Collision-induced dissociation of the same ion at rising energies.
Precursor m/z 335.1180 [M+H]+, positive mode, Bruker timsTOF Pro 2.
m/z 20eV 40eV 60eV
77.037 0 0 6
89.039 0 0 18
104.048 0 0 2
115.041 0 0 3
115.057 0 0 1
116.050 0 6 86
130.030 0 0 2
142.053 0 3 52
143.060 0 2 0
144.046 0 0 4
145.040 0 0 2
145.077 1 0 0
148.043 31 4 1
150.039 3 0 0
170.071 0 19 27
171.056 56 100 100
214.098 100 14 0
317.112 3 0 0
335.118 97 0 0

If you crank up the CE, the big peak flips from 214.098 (C12H12N3O+) to 171.056 (C10H7N2O+).
Give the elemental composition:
C15H18N4O3S
Top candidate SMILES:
O=C(NCCN1CCCS1(=O)=O)c1ccn(-c2ccccc2)n1
Best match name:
N-[2-(1,1-dioxo-1lambda6,2-thiazolidin-2-yl)ethyl]-1-phenyl-1H-pyrazole-3-carboxamide
